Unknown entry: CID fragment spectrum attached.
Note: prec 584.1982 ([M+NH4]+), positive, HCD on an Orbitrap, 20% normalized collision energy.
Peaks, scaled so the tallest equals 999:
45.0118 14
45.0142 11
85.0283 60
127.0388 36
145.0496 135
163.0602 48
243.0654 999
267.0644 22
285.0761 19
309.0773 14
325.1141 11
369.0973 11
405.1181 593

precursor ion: C26H34NO14+
fragments: 405.1181 C20H21O9+, 243.0654 C14H11O4+, 163.0602 C6H11O5+, 145.0496 C6H9O4+, 127.0388 C6H7O3+, 85.0283 C4H5O2+
formula: C26H30O14
rdbe: 12
class: Phenylpropanoids and polyketides > 2-arylbenzofuran flavonoids
np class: Shikimates and Phenylpropanoids > Isoflavonoids > 2-arylbenzofurans
name: Mulberroside F
smiles: OCC1OC(Oc2cc(O)cc(-c3cc4ccc(OC5OC(CO)C(O)C(O)C5O)cc4o3)c2)C(O)C(O)C1O
main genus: Morus
